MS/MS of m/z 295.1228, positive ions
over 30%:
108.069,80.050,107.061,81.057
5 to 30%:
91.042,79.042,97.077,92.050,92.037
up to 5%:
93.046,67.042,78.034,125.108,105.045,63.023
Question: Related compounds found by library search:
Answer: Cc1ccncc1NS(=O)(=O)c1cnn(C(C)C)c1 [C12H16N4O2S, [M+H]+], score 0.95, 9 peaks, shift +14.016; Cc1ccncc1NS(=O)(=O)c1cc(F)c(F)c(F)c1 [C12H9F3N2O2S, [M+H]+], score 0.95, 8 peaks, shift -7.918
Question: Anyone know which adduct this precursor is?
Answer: [M+H]+
Question: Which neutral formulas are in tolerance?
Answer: C21H14N2 (-0.6 ppm), C13H18N4O2S (+1.6 ppm), C8H13F3N8O (-3.1 ppm), C11H23N2O3PS (-4.0 ppm), C10H20Cl2N6 (+9.8 ppm); 32 CHNOPSFCl formulas within 10 ppm
Question: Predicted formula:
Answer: C13H18N4O2S
Question: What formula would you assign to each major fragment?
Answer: 108.069 C6H8N2+; 107.061 C6H7N2+; 97.077 C5H9N2+; 92.050 C6H6N+; 92.037 C5H4N2+; 91.042 C6H5N+; 80.050 C5H6N+; 79.042 C5H5N+
Question: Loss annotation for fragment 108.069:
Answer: C7H11N2O2S
Question: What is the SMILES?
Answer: CCn1nc(C)c(S(=O)(=O)Nc2cccnc2C)c1C
Question: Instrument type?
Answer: Bruker timsTOF Pro 2
Question: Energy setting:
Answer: 60 eV
Question: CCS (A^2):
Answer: 169.4
